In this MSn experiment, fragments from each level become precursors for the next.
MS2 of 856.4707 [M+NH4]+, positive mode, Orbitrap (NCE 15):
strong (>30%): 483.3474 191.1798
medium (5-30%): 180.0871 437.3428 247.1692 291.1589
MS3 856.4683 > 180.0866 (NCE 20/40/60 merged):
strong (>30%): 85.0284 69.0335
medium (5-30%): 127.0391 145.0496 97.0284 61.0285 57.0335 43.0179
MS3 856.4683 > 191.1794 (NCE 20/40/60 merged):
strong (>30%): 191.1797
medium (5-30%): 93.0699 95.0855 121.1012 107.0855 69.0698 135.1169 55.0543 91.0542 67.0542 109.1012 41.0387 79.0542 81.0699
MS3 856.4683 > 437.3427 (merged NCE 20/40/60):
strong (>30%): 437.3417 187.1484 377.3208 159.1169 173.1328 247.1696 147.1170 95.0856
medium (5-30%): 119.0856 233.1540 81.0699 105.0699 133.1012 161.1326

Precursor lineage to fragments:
C43H70NO16+ -(C29H47NO16)-> C14H23+
C43H70NO16+ -(C13H25NO14)-> C30H45O2+
formula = C43H66O16
smiles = COC(=O)C1(C)CCC2(C(=O)OC3OC(CO)C(O)C(O)C3O)CCC3(C)C(=CCC4C5(C)CCC(OC6OC(C(=O)O)C(O)C(O)C6O)C(C)(C)C5CCC43C)C2C1
